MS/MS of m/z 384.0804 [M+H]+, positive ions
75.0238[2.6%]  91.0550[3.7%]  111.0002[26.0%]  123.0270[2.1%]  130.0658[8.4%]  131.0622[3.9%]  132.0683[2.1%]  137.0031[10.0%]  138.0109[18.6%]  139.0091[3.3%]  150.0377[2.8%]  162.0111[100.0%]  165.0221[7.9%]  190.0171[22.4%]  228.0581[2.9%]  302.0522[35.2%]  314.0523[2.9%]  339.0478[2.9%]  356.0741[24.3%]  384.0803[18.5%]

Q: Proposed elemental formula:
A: C17H14ClN7S
Q: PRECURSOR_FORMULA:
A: C17H15ClN7S+
Q: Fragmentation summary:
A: 302.0522 C15H13ClN3S+, 111.0002 C6H4Cl+, 91.0550 C7H7+
Q: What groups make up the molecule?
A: thioether; benzene ring; aryl chloride
Q: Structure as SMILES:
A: Cc1ccc(-n2c(SCc3nnn[nH]3)nnc2-c2cccc(Cl)c2)cc1
Q: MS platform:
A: Bruker timsTOF Pro 2
Q: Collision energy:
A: stepped 20/40/60 eV
Q: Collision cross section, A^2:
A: 191.2
